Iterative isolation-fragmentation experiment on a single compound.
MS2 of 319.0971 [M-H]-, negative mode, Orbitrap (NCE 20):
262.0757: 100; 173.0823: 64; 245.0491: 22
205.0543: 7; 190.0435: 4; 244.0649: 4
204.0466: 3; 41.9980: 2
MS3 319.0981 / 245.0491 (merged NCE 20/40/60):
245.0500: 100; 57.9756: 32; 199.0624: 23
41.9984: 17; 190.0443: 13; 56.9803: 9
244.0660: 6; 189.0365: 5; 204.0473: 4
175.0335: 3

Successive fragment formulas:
C13H15N6O2S-, minus C2H6N2O gives C11H9N4OS-
1. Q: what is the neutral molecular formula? C13H16N6O2S
2. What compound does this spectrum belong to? 2-[[4-amino-5-(4-methylphenyl)-1,2,4-triazol-3-yl]sulfanyl]-N-(methylcarbamoyl)acetamide
3. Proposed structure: N(C(=O)CSc1nnc(-c2ccc(C)cc2)n1N)C(=O)NC
